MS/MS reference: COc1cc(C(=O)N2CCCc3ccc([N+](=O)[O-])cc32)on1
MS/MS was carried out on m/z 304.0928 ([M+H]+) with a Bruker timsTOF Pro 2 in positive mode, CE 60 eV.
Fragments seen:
strong (>30%): 130.066
medium (5-30%): 103.054 116.051 117.058 131.073 132.081 144.045 158.062
